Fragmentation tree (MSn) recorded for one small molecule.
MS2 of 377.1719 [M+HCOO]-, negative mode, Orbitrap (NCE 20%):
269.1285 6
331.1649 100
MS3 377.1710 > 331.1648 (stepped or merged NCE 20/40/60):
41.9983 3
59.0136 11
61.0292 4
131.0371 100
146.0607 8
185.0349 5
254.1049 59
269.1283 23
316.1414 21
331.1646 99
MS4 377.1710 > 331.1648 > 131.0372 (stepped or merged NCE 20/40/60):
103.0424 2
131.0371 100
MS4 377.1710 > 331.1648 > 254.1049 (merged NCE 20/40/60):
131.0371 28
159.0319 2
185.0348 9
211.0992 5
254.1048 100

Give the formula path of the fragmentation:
C19H25N2O6- -(CH2O2)-> C18H23N2O4- -(C10H18NO3)-> C8H5NO-
C19H25N2O6- -(CH2O2)-> C18H23N2O4- -(C3H9O2)-> C15H14N2O2-
Q: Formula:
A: C18H24N2O4
Q: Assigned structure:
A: COc1ccc2cc(C(=O)NCC3(OCCO)CCCC3)[nH]c2c1
Q: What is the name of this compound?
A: N-((1-(2-hydroxyethoxy)cyclopentyl)methyl)-6-methoxy-1H-indole-2-carboxamide
